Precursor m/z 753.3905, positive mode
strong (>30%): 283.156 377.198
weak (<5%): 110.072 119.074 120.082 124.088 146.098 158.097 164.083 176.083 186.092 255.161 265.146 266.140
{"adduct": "[2M+H]+", "formula": "C22H24N4O2", "fragments": "377.198 C22H25N4O2+, 283.156 C16H19N4O+, 255.161 C15H19N4+", "smiles": "c1cccc(OCc2cccc(NC3CCN(c4cnn(C)c4)C3=O)c2C)c1", "instrument": "Bruker timsTOF Pro 2", "collision_energy": "stepped 20/40/60 eV", "ccs": "272.0"}
